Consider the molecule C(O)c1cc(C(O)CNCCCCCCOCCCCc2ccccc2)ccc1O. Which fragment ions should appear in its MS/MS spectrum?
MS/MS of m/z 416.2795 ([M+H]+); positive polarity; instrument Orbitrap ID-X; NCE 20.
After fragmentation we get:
(91.0542 : 7), (119.0856 : 100), (133.0649 : 3), (133.1015 : 3), (135.0806 : 9),
(230.1544 : 5), (232.1701 : 59), (248.1649 : 8), (380.2591 : 26), (398.2694 : 36),
(416.2801 : 4)
